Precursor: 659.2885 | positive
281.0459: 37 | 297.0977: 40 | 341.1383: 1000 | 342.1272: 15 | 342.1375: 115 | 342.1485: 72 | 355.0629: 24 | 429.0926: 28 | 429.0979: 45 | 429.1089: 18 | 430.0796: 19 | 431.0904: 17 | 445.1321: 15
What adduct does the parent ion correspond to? [2M+Na]+. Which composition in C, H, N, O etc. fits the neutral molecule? C16H19FN4O2. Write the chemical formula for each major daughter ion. 341.1383 C16H19FN4NaO2+. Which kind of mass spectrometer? Bruker timsTOF Pro 2. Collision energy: 20 eV. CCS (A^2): 234.8.
